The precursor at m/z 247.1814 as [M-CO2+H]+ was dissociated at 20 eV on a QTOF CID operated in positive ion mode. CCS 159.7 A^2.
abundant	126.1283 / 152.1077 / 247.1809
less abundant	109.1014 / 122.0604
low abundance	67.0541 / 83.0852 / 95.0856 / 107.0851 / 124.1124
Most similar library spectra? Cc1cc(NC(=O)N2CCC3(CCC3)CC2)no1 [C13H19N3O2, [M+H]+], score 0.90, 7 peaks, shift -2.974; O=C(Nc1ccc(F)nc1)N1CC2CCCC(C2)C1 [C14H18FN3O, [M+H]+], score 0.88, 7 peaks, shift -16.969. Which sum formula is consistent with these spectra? C16H22N2O3. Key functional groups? amide, morpholine. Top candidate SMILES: Cc1onc(C2CC2)c1C(=O)N1CCOC(C2CCC2)C1. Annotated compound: 2-cyclobutyl-4-(3-cyclopropyl-5-methyl-1,2-oxazole-4-carbonyl)morpholine.
